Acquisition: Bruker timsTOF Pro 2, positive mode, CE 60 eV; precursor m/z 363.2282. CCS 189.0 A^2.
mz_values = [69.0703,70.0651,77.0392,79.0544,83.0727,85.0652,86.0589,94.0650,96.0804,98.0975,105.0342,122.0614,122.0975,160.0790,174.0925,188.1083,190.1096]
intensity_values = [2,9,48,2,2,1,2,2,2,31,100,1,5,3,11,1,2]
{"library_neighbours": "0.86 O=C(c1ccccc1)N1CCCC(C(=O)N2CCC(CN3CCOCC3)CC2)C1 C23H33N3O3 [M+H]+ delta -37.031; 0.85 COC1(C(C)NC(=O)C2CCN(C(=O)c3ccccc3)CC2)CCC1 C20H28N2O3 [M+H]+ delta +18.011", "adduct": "[M+H]+", "formula": "C20H30N2O4", "smiles": "O=C(NC1CCN(CC(O)COCC2CCCO2)CC1)c1ccccc1"}
